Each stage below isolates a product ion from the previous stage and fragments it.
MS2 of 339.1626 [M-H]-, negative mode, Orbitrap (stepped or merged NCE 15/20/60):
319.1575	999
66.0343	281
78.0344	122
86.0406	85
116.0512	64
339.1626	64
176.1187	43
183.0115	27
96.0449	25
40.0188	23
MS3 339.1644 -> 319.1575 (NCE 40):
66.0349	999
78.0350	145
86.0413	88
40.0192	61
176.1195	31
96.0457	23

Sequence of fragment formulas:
C16H21F2N4O2- -(FH)-> C16H20FN4O2-
Q: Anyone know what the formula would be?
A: C16H22F2N4O2
Q: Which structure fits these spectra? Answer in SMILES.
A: O=C(Nc1ccc(N2CCCCC2)nc1)N1CCOCC(F)(F)C1
